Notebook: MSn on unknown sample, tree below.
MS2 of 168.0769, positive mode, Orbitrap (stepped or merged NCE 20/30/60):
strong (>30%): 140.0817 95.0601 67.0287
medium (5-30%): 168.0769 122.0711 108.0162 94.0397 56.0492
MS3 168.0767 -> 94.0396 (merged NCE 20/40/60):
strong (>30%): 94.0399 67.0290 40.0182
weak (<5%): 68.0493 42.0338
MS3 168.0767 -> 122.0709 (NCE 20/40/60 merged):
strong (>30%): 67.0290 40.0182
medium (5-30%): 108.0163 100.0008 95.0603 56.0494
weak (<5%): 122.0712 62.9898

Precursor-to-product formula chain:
C7H10N3O2+ -(C3H6O2)-> C4H4N3+
C7H10N3O2+ -(CH2O2)-> C6H8N3+
What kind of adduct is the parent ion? [M+H]+. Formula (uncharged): C7H9N3O2. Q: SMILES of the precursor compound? CCNc1cncc(C(=O)O)n1.
